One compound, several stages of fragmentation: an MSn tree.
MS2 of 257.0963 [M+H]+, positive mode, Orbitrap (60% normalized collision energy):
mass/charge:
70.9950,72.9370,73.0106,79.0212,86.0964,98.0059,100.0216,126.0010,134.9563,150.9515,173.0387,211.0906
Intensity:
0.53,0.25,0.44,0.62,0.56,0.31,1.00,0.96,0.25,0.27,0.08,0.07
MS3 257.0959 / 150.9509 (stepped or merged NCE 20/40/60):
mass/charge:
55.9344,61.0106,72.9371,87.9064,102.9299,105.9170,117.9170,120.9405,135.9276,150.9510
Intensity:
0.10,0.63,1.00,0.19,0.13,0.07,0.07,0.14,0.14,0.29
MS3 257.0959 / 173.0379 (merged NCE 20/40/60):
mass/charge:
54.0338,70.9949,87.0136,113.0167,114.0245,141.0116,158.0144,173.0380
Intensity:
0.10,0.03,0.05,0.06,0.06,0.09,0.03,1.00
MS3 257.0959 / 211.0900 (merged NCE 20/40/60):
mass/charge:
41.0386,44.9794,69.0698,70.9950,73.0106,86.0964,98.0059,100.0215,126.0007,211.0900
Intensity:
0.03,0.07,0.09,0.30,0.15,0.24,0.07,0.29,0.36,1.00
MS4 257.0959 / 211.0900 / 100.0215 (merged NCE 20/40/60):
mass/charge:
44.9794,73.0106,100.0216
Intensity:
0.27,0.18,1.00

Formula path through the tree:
C11H17N2O3S+, minus C5H8O gives C6H9N2O2S+
C11H17N2O3S+, minus CH2O2 gives C10H15N2OS+, minus C6H9NO gives C4H6NS+
Q: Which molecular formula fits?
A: C11H16N2O3S
Q: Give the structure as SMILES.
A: Cc1ncsc1C(=O)NC(C(=O)O)C(C)(C)C
